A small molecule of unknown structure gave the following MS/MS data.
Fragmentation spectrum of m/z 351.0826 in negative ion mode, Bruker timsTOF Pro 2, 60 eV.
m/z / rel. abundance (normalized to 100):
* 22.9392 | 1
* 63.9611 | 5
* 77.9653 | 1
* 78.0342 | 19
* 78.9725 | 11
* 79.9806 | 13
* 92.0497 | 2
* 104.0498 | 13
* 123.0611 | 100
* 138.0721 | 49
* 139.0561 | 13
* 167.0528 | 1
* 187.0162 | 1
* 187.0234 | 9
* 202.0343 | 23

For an [M-H]- ion, the uncharged species has mass 351.0826 + 1.0073 = 352.0899 Da.
How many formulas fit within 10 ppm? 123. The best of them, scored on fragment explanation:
C9H17FN8O2S2 -0.3 ppm, 100%
C16H17FN2O4S +1.6 ppm, 100%
C13H18F2N2O5S -1.6 ppm, 100%
C10H21N6O2PS2 -1.8 ppm, 100%
Fragment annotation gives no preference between C16H17FN2O4S and C9H17FN8O2S2; C16H17FN2O4S is the formula (+1.6 ppm, RDBE 9).
Which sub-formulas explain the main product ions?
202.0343 C8H9FNO2S-, loss of C8H7NO2
187.0234 C8H8FO2S-, loss of C8H8N2O2
123.0611 C8H8F-, loss of C8H8N2O4S
104.0498 C7H6N-, loss of C9H10FNO4S
79.9806 H2NO2S-, loss of C16H14FNO2
78.9725 HNO2S-, loss of C16H15FNO2
78.0342 C5H4N-, loss of C11H12FNO4S
63.9611 O2S-, loss of C16H16FN2O2
Fragment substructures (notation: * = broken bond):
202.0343 *NS(=O)(=O)c1cc(C)c(F)c(C)c1
187.0234 *S(=O)(=O)c1cc(C)c(F)c(C)c1
123.0611 *c1cc(C)c(F)c(C)c1
104.0498 *C(*)Cc1ccncc1
Output: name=2-(4-fluoro-3,5-dimethylbenzenesulfonamido)-3-(pyridin-4-yl)propanoic acid; formula=C16H17FN2O4S; smiles=Cc1cc(S(=O)(=O)NC(Cc2ccncc2)C(=O)O)cc(C)c1F
